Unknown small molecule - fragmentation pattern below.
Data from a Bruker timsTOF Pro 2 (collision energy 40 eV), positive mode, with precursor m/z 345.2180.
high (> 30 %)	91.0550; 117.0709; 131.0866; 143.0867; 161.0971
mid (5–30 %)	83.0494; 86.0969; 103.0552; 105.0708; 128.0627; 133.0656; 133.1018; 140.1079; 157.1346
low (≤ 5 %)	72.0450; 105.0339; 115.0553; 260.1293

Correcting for [M+H]+, the parent compound comes out at 345.2180 - 1.0073 = 344.2107 Da.
Formula: C20H28N2O3, +2.1 ppm, RDBE 8 (one of 27 candidates at 10 ppm).
Peak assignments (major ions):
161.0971 C11H13O+, loss of C9H16N2O2
143.0867 C11H11+, loss of C9H18N2O3
131.0866 C10H11+, loss of C10H18N2O3
117.0709 C9H9+, loss of C11H20N2O3
105.0708 C8H9+, loss of C12H20N2O3
103.0552 C8H7+, loss of C12H22N2O3
91.0550 C7H7+, loss of C13H22N2O3
Substructures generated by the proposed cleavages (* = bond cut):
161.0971 *C1(c2ccccc2)CCOCC1
ID: O=C(CCNC(=O)C1(c2ccccc2)CCOCC1)NC1CCCC1  FORMULA: C20H28N2O3
